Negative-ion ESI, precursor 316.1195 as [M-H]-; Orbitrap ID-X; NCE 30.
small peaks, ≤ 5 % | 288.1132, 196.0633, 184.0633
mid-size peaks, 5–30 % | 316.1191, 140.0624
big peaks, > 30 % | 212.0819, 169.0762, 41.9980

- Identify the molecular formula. C18H15N5O
- Which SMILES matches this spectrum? O=C(NN=Cc1cccnc1)c1[nH]nc2c1CCc1ccccc1-2
- What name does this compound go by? N'-(3-pyridinylmethylene)-4,5-dihydro-1H-benzo[g]indazole-3-carbohydrazide
